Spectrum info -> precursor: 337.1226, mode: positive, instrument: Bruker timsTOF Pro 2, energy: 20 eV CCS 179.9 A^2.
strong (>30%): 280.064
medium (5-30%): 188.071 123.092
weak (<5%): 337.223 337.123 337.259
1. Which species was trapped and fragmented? [M+H]+
2. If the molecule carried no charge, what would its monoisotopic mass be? 336.1144
3. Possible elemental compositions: C16H20N2O4S (+2.8 ppm), C9H15ClF2N10 (+4.6 ppm), C9H20F3N4O4P (-6.3 ppm), C11H24ClF2N2O3P (-8.3 ppm), C20H12N6 (+8.9 ppm); 79 CHNOPSFCl formulas within 10 ppm
4. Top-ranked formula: C16H20N2O4S
5. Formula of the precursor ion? C16H21N2O4S+
6. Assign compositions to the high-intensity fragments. 280.064 C13H14NO4S+, 188.071 C11H10NO2+
7. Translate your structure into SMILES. CN(C(=O)c1ccc(C(=O)NC2CC2)cc1)C1CCS(=O)(=O)C1
8. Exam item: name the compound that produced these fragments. N4-cyclopropyl-N1-(1,1-dioxo-1lambda6-thiolan-3-yl)-N1-methylbenzene-1,4-dicarboxamide
